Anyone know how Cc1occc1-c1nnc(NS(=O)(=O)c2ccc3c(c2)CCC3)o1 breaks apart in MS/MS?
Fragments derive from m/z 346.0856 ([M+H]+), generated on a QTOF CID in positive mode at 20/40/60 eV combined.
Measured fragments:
HIGH, above 30% of base peak	115.0550 [C9H7+] / 117.0708 [C9H9+] / 181.0326 [C9H9O2S+] / 346.0859 [C16H16N3O4S+]
MID, 5-30%	91.0548 [C7H7+] / 145.0771
LOW, below 5%	109.0290 / 165.0537
